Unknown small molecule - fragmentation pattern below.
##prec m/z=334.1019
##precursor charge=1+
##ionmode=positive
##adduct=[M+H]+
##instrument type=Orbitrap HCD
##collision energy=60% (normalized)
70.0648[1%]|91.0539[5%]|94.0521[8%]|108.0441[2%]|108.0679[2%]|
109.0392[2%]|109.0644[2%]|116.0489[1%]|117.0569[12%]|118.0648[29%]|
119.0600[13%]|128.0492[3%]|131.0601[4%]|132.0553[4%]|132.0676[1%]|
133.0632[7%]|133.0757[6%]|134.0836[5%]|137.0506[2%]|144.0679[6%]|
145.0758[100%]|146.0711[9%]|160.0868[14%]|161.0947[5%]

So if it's [M+H]+, the molecule itself is 334.1019 - 1.0073 = 333.0946 Da.
36 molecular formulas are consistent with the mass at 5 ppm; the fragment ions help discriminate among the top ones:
C16H16FN3O2S -0.3 ppm, 100%
C13H14F3N3O4 +3.0 ppm, 100%
C13H17F2N3O3S -3.7 ppm, 100%
C9H13F2N9OS +4.3 ppm, 100%
C11H11F4N7O -4.5 ppm, 100%
Same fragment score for C16H16FN3O2S and C13H14F3N3O4; reported formula C16H16FN3O2S (error -0.3 ppm, RDBE 10).
Top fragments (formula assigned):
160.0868 C9H10N3+, loss of C7H7FO2S
146.0711 C8H8N3+, loss of C8H9FO2S
145.0758 C9H9N2+, loss of C7H8FNO2S
144.0679 C9H8N2+, loss of C7H9FNO2S
133.0632 C7H7N3+, loss of C9H10FO2S
119.0600 C7H7N2+, loss of C9H10FNO2S
118.0648 C8H8N+, loss of C8H9FN2O2S
117.0569 C8H7N+, loss of C8H10FN2O2S
94.0521 C5H6N2+, loss of C11H11FNO2S
Identified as Cc1cc(S(=O)(=O)N2C3CCC2c2cncnc2C3)ccc1F (molecular formula C16H16FN3O2S).
